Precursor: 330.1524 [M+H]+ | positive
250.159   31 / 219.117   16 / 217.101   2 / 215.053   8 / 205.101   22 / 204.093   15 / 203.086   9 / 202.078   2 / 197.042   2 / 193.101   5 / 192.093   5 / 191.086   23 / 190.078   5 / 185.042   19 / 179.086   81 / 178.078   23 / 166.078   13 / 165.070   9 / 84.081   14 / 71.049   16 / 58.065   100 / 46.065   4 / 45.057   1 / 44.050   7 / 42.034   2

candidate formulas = C19H23NO2S (+0.5 ppm), C11H19N7O5 (+1.1 ppm), C13H29Cl2N3S (-2.4 ppm), C16H24FNO3S (-2.9 ppm); 20 CHNOPSFCl formulas within 5 ppm
formula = C19H23NO2S
precursor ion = C19H24NO2S+
diagnostic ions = 58.065 = dimethyliminium
smiles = N(C)(C)CCCC1c2ccccc2-c2ccccc2CS1(=O)=O
instrument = Orbitrap ID-X
collision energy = NCE 60
